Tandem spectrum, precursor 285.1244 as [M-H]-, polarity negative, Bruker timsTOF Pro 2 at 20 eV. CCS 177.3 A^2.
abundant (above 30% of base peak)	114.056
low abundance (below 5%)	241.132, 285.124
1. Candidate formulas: C16H18N2O3 (-0.2 ppm), C13H22ClF3O (+1.9 ppm), C13H25ClF2S (-5.9 ppm), C14H17F3N2O (+8.3 ppm); 31 CHNOPSFCl formulas within 10 ppm
2. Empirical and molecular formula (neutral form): C16H18N2O3
3. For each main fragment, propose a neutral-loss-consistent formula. 114.056 C5H8NO2-
4. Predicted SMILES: Cc1oc(-c2ccccc2)nc1CN1CCCC1C(=O)O
